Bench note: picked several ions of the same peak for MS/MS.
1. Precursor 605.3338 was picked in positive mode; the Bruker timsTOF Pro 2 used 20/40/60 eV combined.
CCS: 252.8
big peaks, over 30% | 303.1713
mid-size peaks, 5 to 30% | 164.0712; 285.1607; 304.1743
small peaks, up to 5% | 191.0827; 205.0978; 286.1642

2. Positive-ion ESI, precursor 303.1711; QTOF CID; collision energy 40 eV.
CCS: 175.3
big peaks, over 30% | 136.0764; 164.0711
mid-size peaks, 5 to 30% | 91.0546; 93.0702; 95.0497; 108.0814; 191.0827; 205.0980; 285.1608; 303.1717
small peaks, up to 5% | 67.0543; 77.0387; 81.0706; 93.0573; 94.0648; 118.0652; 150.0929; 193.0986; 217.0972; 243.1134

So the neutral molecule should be 302.1633 from 605.3338 as [2M+H]+, 302.1638 from 303.1711 as [M+H]+.
MolecularFormula: C17H22N2O3
Major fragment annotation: from the [2M+H]+ precursor, 303.1713 C17H23N2O3+, 285.1607 C17H21N2O2+, 164.0712 C9H10NO2+
What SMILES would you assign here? CC(C)c1cc(C(=O)N2CC3CC4CC3C2C4O)cc(O)n1
